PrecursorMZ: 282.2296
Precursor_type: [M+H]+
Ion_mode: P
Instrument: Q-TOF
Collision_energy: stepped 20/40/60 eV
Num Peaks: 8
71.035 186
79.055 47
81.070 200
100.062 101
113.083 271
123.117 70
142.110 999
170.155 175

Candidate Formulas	C11H28FN5O2 (-1.4 ppm), C14H27N5O (+2.7 ppm)
Formula	C14H27N5O
Fragments	170.155 C10H20NO+, 142.110 C5H12N5+, 123.117 C9H15+, 113.083 C4H9N4+, 100.062 C2H6N5+, 81.070 C6H9+, 79.055 C6H7+, 71.035 CH3N4+
Smiles	CCCn1nnnc1CNC(C)(CO)C1CCCCC1
Name	2-cyclohexyl-2-{[(1-propyl-1H-1,2,3,4-tetrazol-5-yl)methyl]amino}propan-1-ol
